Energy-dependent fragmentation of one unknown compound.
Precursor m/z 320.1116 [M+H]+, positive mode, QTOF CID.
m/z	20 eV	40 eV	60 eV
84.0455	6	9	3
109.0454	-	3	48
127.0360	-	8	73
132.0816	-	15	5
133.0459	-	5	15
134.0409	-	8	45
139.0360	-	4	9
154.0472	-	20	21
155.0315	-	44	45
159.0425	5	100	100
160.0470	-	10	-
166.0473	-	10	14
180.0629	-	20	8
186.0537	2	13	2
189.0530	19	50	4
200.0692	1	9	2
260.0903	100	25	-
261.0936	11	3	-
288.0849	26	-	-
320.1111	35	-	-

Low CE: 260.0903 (C12H13F3NO2+) most intense. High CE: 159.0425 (C8H6F3+) most intense.
Formula	C14H16F3NO4
Smiles	COC(C(=O)NC1COCC1O)c1ccccc1C(F)(F)F
